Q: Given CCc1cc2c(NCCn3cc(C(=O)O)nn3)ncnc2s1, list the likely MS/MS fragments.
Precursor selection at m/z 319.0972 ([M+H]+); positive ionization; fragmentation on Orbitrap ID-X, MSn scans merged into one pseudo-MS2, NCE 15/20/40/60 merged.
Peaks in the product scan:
44.050 4
136.009 2
136.022 2
137.017 21
148.009 3
150.025 3
152.040 3
163.032 7
164.028 2
164.040 7
179.051 5
179.064 8
190.043 11
191.051 30
192.059 3
204.059 6
206.075 100
247.101 4
275.108 20
